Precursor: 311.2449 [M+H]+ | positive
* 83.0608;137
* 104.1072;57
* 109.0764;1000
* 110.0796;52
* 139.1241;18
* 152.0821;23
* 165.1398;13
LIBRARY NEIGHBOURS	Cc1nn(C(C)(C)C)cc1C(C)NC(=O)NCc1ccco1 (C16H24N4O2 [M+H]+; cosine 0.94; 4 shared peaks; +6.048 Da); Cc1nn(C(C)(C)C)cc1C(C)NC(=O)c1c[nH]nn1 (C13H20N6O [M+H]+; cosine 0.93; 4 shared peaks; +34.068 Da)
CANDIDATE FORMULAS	C13H31FN4O3 (-1.3 ppm), C16H30N4O2 (+2.4 ppm), C11H31ClN8 (+5.2 ppm), C9H27FN10O (+7.4 ppm); 6 CHNOPSFCl formulas within 10 ppm
FORMULA	C16H30N4O2
SMILES	Cc1nn(C(C)(C)C)cc1C(C)NC(=O)NC(CO)C(C)C
NAME	1-[1-(1-tert-butyl-3-methyl-1H-pyrazol-4-yl)ethyl]-3-[(2S)-1-hydroxy-3-methylbutan-2-yl]urea
INSTRUMENT	Bruker timsTOF Pro 2
COLLISION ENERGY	40 eV
CCS	180.1
